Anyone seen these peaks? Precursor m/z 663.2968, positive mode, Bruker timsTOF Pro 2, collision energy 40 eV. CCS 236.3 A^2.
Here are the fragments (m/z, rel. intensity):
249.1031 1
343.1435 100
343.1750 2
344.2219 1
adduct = [2M+Na]+
neutral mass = 320.1536
formula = C17H21FN2O3
name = 3-[(cyclopropylmethoxy)methyl]-4-fluoro-N-(1-methyl-2-oxopyrrolidin-3-yl)benzamide
smiles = CN1CCC(NC(=O)c2ccc(F)c(COCC3CC3)c2)C1=O
